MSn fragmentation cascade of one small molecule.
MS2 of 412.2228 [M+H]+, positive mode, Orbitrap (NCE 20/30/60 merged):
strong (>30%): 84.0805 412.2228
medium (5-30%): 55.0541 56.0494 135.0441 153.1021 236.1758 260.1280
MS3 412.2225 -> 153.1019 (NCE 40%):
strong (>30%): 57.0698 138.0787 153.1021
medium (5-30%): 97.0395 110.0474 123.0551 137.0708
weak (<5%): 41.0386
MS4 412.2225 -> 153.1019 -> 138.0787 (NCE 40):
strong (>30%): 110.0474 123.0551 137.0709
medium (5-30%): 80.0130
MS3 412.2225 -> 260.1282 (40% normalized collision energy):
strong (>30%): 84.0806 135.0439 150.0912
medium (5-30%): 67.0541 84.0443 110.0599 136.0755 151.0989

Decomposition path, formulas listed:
C23H30N3O4+ -(C15H17NO3)-> C8H13N2O+ -(CH3)-> C7H10N2O+
C23H30N3O4+ -(C8H12N2O)-> C15H18NO3+
1. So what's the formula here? C23H29N3O4
2. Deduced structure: CC(C)(C)c1ccc(OCC2CCN(C(=O)CC3COc4ccccc4O3)C2)nn1
